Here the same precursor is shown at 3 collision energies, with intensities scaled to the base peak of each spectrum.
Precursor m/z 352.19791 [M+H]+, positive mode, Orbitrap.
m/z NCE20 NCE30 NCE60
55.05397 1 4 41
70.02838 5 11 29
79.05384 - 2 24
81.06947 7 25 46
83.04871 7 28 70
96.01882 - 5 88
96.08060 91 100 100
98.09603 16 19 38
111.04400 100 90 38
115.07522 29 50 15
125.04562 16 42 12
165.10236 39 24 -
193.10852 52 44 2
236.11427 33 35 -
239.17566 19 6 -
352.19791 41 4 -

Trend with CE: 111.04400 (C6H7O2+) dominant early, 96.08060 (C6H10N+) dominant late.
Fragments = 239.17566 C13H23N2O2+; 236.11427 C10H14N5O2+; 193.10852 C9H13N4O+; 165.10236 C9H13N2O+; 125.04562 C4H5N4O+; 115.07522 C6H11O2+; 111.04400 C6H7O2+; 98.09603 C6H12N+
Formula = C16H25N5O4
Smiles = C1COCC(OC)(C(=O)NC2CCN(C(=O)c3cn[nH]n3)C(C)C2)C1
